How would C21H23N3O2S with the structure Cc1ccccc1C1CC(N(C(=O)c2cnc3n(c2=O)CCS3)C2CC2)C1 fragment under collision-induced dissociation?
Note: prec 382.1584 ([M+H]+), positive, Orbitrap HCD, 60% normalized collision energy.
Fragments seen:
│ mz │ I(rel) [%] │
│ 199.0173 │ 100 │
│ 105.0697 │ 21 │
│ 103.0323 │ 17 │
│ 181.0069 │ 16 │
│ 130.0777 │ 14 │
│ 117.0698 │ 10 │
│ 145.1012 │ 10 │
│ 113.0167 │ 8 │
